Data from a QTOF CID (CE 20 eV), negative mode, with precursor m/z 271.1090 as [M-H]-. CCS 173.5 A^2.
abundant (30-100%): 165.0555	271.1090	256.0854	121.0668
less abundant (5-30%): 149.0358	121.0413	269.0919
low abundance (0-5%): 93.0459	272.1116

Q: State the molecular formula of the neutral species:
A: C15H16N2O3
Q: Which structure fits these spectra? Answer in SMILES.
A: COC(C(=O)Nc1cnccc1CO)c1ccccc1
